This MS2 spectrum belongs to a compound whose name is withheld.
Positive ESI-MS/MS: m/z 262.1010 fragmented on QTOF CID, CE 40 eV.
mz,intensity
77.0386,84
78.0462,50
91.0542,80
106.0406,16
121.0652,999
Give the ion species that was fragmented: [M+H]+
Molecular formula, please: C13H15N3OS
Moieties: methoxy, thioether, benzene ring
Structure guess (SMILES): COc1ccc(CSc2nnc(C3CC3)[nH]2)cc1
